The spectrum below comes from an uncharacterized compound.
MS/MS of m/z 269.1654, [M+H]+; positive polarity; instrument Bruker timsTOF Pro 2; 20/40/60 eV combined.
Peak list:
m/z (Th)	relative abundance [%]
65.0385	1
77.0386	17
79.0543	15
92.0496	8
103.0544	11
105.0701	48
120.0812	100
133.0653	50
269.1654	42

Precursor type [M+H]+; M(neutral) = 269.1654 - 1.0073 = 268.1581 Da.
Only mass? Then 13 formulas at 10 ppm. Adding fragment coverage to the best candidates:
C17H20N2O +2.1 ppm, 100%
C14H21FN2O2 -2.2 ppm, 100%
C7H18F2N8O +3.6 ppm, 83%
C10H17FN8 +7.8 ppm, 80%
Equal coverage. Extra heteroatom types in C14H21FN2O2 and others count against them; C17H20N2O stands (+2.1 ppm, RDBE 9).
Main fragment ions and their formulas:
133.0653 C9H9O+, loss of C8H12N2
120.0812 C8H10N+, loss of C9H11NO
105.0701 C8H9+, loss of C9H12N2O
103.0544 C8H7+, loss of C9H14N2O
77.0386 C6H5+, loss of C11H16N2O; phenyl
Cleaved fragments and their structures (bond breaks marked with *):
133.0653 *C(=O)c1cc(C)cc(C)c1
120.0812 *CCc1cccc(C)n1
105.0701 *c1cc(C)cc(C)c1
103.0544 *c1cc(C)cc(C)c1
Compound: 3,5-dimethyl-N-[2-(6-methylpyridin-2-yl)ethyl]benzamide. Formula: C17H20N2O. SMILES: Cc1cc(C)cc(C(=O)NCCc2cccc(C)n2)c1.
